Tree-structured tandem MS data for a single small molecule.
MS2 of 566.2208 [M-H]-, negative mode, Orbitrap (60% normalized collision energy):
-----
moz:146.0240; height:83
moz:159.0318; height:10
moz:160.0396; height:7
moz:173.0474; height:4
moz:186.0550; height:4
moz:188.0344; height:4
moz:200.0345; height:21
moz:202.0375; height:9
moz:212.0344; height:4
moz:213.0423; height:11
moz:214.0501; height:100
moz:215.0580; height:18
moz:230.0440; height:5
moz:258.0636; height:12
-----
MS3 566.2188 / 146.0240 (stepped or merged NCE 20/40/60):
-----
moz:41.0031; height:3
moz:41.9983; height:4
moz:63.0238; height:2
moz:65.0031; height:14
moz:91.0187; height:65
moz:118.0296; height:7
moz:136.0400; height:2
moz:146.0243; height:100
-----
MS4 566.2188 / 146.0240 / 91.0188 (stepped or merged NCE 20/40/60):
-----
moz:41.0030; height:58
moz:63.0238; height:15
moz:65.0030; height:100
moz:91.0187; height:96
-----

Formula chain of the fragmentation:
C32H29FN5O4-, minus C24H25FN4O2 gives C8H4NO2-, minus C2HNO gives C6H3O-
Formula	C32H30FN5O4
Name	Mezigdomide
Smiles	C1CN(Cc2ccc(COc3cccc4c3CN(C3CCC(=O)NC3=O)C4=O)cc2)CCN1c1ccc(C#N)cc1F
